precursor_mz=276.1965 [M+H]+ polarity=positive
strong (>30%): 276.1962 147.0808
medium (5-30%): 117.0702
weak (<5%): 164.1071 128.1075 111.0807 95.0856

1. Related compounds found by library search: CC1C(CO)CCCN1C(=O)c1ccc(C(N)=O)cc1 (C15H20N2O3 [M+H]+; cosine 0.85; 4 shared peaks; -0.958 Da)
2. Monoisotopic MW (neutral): 275.1885
3. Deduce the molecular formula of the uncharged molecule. C17H25NO2
4. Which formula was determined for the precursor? C17H26NO2+
5. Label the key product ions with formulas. 164.1071 C10H14NO+, 147.0808 C10H11O+, 117.0702 C9H9+, 95.0856 C7H11+
6. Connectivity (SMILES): c1(CNC2CCCC2CCO)cccc2c1CCOC2
7. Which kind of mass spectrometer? Bruker timsTOF Pro 2
8. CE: 20 eV
9. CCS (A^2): 167.8
